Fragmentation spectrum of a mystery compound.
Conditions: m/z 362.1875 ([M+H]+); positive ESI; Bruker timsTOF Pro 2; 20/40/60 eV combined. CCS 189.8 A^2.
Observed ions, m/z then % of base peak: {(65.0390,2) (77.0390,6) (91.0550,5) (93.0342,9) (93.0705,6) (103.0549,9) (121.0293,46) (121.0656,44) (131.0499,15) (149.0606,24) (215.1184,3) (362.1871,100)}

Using [M+H]+, the arithmetic 362.1875 - 1.0073 gives 361.1802 Da for M.
56 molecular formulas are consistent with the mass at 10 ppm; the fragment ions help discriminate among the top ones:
C15H23N9S +1.4 ppm, 100%
C22H23N3O2 +3.3 ppm, 100%
C17H24ClN7 +5.7 ppm, 100%
Peak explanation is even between C22H23N3O2 and C15H23N9S. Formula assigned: C22H23N3O2 (+3.3 ppm, RDBE 13).
So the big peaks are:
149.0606 C9H9O2+, loss of C13H15N3
131.0499 C9H7O+, loss of C13H17N3O
121.0656 C8H9O+, loss of C14H15N3O
121.0293 C7H5O2+, loss of C15H19N3
93.0342 C6H5O+, loss of C16H19N3O
Here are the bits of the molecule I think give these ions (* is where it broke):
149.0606 *C(=O)c1ccccc1OCC
121.0656 *c1ccccc1OCC
121.0293 *Oc1ccccc1C(*)=O
93.0342 *Oc1ccccc1*
The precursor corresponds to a C22H23N3O2 species with structure CCOc1ccccc1C(=O)Nc1c(C)c(C2CC2)nn1-c1ccccc1.
